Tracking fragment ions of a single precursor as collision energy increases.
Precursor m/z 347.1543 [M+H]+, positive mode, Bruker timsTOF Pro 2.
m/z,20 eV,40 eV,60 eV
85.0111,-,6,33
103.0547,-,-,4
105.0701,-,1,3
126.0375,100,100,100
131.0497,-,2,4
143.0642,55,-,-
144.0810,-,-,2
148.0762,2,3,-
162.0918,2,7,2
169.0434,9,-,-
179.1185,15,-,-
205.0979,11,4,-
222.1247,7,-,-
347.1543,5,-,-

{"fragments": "205.0979 C11H13N2O2+, 179.1185 C10H15N2O+, 143.0642 C6H11N2S+, 126.0375 C6H8NS+", "formula": "C17H22N4O2S", "name": "N-methyl-3-[2-({[1-(2-methyl-1,3-thiazol-4-yl)ethyl]carbamoyl}amino)ethyl]benzamide", "smiles": "CNC(=O)c1cccc(CCNC(=O)NC(C)c2csc(C)n2)c1"}
